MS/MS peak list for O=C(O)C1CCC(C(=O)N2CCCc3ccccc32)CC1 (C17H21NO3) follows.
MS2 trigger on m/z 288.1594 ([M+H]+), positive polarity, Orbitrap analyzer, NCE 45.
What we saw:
Abundant (> 30 %): [81.0695	106.0647	134.0960]
Less abundant (5–30 %): [109.0644	127.0749]
Low abundance (≤ 5 %): [79.0538	288.1592]
